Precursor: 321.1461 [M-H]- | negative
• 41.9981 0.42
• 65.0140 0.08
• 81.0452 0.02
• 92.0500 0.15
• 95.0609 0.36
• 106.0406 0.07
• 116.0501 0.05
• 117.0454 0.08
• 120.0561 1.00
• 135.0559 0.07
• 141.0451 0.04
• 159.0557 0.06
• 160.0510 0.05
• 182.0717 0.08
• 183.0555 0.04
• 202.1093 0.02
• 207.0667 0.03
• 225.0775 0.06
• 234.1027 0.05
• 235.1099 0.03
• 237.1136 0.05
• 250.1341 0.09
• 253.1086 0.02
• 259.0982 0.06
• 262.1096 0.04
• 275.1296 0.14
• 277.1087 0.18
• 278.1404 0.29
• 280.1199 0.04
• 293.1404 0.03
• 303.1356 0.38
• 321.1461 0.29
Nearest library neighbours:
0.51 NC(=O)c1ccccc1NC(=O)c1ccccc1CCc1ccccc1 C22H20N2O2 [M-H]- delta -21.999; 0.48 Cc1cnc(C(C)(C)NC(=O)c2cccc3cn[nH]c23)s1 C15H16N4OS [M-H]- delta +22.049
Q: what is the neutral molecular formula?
C17H18N6O
Fragment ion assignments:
303.1356 C17H15N6-, 278.1404 C16H16N5-, 277.1087 C16H13N4O-, 95.0609 C5H7N2-, 41.9981 CNO-
Neutral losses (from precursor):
H2O (water) to 303.1356, CHNO (isocyanic acid) to 278.1404
Substructures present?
amide, aniline nitrogen, benzene ring, pyrazole, pyrimidine
2D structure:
Cc1cc(Nc2ccc(C(N)=O)cc2)nc(-n2nc(C)cc2C)n1
Which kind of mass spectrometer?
Orbitrap ID-X
Energy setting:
NCE 60%
